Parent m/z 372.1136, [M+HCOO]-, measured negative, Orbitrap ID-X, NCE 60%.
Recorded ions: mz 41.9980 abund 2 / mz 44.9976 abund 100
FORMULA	C16H17N5OS
SMILES	c1c(CNC(=O)c2cccc(N(C)C)c2)nnn1-c1ccsc1
